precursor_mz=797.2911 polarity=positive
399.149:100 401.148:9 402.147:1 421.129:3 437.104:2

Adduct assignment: [2M+H]+
Formula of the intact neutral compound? C20H22N4O3S
Instrument: Bruker timsTOF Pro 2
Collision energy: 20 eV
CCS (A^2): 284.7
